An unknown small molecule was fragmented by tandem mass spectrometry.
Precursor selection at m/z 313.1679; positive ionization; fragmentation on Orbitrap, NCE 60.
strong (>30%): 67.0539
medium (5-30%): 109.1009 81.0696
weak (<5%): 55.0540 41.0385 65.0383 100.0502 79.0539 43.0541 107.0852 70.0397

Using [M+H]+, the arithmetic 313.1679 - 1.0073 gives 312.1606 Da for M.
Accurate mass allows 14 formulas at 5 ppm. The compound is C14H24N4O2S (-4.4 ppm, 5 rings plus double bonds).
Fragment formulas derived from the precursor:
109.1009 C8H13+, loss of C6H12N4O2S
81.0696 C6H9+, loss of C8H16N4O2S
67.0539 C5H7+, loss of C9H18N4O2S
55.0540 C4H7+, loss of C10H18N4O2S
Substructures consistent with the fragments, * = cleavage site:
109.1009 *CC12CCC(CC1)C2
In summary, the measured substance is CC(C)n1ncnc1CNS(=O)(=O)CC12CCC(CC1)C2, of composition C14H24N4O2S.
